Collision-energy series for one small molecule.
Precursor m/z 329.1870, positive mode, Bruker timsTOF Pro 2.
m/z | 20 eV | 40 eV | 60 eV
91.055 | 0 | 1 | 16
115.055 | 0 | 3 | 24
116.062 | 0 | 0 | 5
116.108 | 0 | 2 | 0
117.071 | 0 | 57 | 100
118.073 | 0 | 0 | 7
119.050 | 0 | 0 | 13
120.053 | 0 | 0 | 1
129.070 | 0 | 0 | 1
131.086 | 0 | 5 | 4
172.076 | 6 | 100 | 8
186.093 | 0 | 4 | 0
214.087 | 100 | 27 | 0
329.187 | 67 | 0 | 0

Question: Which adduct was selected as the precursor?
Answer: [M+H]+
Question: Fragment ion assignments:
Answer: 214.087 C13H12NO2+, 172.076 C11H10NO+, 91.055 C7H7+
Question: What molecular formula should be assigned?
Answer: C19H24N2O3
Question: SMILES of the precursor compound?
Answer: n1cc(-c2ccc(C)cc2)oc1CCC(=O)N1CC(C)OCC1C
